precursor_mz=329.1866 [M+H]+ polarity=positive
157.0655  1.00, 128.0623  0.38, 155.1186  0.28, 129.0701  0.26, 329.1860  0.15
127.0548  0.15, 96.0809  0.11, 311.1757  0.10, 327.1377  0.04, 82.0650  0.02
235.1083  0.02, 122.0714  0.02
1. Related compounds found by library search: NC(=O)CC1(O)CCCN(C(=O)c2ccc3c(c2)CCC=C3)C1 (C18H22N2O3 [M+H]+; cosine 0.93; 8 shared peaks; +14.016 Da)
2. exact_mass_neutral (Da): 328.1787
3. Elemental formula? C19H24N2O3
4. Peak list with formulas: 311.1757 C19H23N2O2+, 157.0655 C11H9O+, 155.1186 C8H15N2O+, 129.0701 C10H9+, 128.0623 C10H8+, 127.0548 C10H7+, 96.0809 C6H10N+
5. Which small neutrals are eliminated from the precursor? H2O (water) to 311.1757
6. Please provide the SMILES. C(=O)(CC1(O)CCCN(C(=O)c2ccc3c(c2)CCC=C3)C1)NC
7. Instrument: Bruker timsTOF Pro 2
8. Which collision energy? 20/40/60 eV combined
9. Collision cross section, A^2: 180.5
